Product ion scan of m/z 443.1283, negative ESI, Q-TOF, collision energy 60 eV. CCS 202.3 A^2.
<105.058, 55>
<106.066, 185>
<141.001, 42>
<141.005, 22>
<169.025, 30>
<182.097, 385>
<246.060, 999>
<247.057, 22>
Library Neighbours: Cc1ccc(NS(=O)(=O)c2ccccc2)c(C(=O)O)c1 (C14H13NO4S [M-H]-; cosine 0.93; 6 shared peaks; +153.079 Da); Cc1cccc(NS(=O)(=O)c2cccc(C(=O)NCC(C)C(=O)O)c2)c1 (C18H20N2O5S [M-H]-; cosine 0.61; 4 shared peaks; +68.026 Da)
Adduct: [M+HCOO]-
Candidate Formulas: C21H22N2O4S (+0.2 ppm), C15H28Cl2N4O2S (-2.3 ppm), C11H20F6N6OS (-5.7 ppm); 161 CHNOPSFCl formulas within 10 ppm
Formula: C21H22N2O4S
Fragments: 246.060 C13H12NO2S-; 141.001 C6H5O2S-; 106.066 C7H8N-; 105.058 C7H7N-
Smiles: c1ccoc1CNC(=O)CCN(c1ccc(C)cc1)S(=O)(=O)c1ccccc1
